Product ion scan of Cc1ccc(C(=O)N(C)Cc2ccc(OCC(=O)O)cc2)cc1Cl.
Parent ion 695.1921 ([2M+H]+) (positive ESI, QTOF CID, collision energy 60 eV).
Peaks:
-----
107.050   135
153.010   88
165.055   1000
-----
